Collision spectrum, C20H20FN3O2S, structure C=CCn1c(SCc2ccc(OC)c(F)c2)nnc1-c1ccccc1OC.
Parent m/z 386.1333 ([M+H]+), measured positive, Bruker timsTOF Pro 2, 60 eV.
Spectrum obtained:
77.039=21 [C6H5+] 91.054=4 [C7H7+] 96.037=7 [C6H5F+] 105.034=17 [C7H5O+] 109.045=7 [C7H6F+] 124.033=4 139.056=100 [C8H8FO+]
